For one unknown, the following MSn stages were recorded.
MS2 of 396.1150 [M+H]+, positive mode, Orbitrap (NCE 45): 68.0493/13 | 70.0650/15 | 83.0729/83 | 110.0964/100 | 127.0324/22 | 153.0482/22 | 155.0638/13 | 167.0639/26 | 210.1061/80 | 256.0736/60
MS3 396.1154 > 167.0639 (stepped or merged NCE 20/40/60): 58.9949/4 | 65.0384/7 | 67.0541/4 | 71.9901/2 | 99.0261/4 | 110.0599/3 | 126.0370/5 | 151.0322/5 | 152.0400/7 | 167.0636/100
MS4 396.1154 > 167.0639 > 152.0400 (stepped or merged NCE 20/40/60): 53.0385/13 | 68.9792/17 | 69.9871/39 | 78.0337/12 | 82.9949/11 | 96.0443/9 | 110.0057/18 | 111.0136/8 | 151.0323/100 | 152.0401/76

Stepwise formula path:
C18H23ClN3O3S+ -(C10H12ClNO3)-> C8H11N2S+ -(CH3)-> C7H8N2S+
- what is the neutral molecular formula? C18H22ClN3O3S
- In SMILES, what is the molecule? COC(=O)c1ccc(OCCN2CCCC(c3nnc(C)s3)C2)c(Cl)c1
